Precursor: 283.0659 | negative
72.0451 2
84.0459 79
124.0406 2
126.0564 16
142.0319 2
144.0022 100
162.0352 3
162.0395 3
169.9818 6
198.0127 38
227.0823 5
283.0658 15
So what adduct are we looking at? [M-H]-. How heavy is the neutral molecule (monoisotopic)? 284.0728. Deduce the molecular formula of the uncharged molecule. C13H14ClFN2O2. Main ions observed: 227.0823 C13H11N2O2-; 198.0127 C9H6ClFNO-; 169.9818 C7H2ClFNO-; 144.0022 C6H4ClFN-; 126.0564 C6H8NO2-; 84.0459 C4H6NO-. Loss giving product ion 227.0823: ClFH2. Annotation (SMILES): CN1CC(C(=O)Nc2ccc(F)c(Cl)c2)CCC1=O. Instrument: Bruker timsTOF Pro 2. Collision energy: 40 eV. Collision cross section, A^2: 165.3.
